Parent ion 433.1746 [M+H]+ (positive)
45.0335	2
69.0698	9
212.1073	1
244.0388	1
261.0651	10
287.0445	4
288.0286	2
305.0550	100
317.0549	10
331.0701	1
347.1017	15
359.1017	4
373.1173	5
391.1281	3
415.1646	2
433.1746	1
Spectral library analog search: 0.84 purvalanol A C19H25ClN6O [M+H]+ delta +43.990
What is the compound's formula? C20H25ClN6O3
MS2 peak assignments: 373.1173 C17H18ClN6O2+, 359.1017 C16H16ClN6O2+, 347.1017 C15H16ClN6O2+, 317.0549 C13H10ClN6O2+, 305.0550 C12H10ClN6O2+, 287.0445 C12H8ClN6O+, 261.0651 C11H10ClN6+, 69.0698 C5H9+
Proposed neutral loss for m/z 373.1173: C3H8O
What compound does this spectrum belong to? Purvalanol B
Any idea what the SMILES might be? c1(Nc2nc(NC(CO)C(C)C)nc3c2ncn3C(C)C)ccc(C(=O)O)c(Cl)c1
Which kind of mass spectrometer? Orbitrap ID-X
Collision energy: NCE 45
